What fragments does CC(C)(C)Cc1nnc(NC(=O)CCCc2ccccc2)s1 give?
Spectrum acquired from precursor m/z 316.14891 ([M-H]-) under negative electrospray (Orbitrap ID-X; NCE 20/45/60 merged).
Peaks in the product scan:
[41.01399,87]
[57.97507,24]
[170.07476,102]
[187.08662,999]
[316.14858,892] (C17H22N3OS-)
